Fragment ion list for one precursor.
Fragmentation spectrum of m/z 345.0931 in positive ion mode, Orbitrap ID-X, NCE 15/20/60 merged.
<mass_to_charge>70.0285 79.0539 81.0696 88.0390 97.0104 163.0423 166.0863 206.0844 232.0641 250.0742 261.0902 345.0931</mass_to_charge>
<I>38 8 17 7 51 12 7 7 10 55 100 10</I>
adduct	[M+H]+
formula	C14H20N2O4S2
smiles	O=C(NCc1cccs1)N1CCOC2(CCS(=O)(=O)CC2)C1
